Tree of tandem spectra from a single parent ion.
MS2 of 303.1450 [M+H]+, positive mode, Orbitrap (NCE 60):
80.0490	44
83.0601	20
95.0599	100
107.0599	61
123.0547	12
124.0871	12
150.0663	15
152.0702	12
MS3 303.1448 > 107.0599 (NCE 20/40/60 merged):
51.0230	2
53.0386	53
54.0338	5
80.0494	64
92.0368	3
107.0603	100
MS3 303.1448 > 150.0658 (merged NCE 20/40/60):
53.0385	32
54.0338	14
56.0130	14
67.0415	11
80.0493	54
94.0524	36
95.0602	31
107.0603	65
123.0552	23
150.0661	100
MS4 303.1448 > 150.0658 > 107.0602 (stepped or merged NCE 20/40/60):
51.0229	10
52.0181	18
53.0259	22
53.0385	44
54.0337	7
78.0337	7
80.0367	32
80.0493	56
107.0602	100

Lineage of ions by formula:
C15H19N4O3+ -(C9H12N2O3)-> C6H7N2+
C15H19N4O3+ -(C8H11NO2)-> C7H8N3O+ -(CHNO)-> C6H7N2+
Which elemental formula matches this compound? C15H18N4O3
Top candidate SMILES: COc1ccc(NC(=O)N2CCc3nc[nH]c3C2)cc1OC
Putative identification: N-(3,4-DIMETHOXYPHENYL)-1H,4H,5H,6H,7H-IMIDAZO[4,5-C]PYRIDINE-5-CARBOXAMIDE
